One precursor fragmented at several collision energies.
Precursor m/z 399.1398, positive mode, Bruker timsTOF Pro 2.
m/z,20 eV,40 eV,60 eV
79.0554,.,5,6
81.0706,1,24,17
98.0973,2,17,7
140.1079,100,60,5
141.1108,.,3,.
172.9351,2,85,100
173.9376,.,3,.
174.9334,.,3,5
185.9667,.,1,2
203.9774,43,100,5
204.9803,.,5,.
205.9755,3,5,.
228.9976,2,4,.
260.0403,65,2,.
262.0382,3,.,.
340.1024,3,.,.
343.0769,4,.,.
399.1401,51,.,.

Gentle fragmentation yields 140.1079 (C8H14NO+) as the main ion, while stronger fragmentation makes 172.9351 (C4H2BrN2O+) the main ion.
Q: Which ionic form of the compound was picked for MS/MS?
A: [M+H]+
Q: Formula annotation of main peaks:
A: 260.0403 C9H15BrN3O+, 203.9774 C5H7BrN3O+, 172.9351 C4H2BrN2O+, 140.1079 C8H14NO+, 98.0973 C6H12N+, 81.0706 C6H9+
Q: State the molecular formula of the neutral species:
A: C17H27BrN4O2
Q: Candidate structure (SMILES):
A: C(=O)(c1nn(C(C)(C)C)cc1Br)N(C)C1CCC(NC(C)=O)CC1
